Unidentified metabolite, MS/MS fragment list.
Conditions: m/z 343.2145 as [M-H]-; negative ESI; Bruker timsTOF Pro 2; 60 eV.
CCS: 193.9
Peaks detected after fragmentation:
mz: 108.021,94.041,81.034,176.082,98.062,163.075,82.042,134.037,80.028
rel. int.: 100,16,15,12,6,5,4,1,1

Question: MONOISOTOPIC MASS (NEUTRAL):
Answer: 344.2212
Question: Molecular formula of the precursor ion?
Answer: C19H27N4O2-
Question: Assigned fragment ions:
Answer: 108.021 C4H2N3O-, 94.041 C4H4N3-, 81.034 C5H5O-
Question: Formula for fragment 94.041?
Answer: C4H4N3-
Question: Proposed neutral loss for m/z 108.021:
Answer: C15H25NO
Question: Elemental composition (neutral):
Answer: C19H28N4O2
Question: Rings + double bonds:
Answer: 8
Question: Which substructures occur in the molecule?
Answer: amide; piperidine; pyrazole
Question: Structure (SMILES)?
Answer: CC1CC1C(=O)Nc1cnn(CC2CCCCN2C(=O)C2CC2C)c1
